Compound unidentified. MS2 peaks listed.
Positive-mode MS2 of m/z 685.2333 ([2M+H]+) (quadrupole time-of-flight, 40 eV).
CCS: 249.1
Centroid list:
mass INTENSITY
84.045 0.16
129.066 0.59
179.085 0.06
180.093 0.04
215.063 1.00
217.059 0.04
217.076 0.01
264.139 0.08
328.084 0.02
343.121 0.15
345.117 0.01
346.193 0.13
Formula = C19H19ClN2O2
Smiles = C(Cc1ccc(Cl)cc1)(NC(=O)C1CCC(=O)N1)c1ccccc1
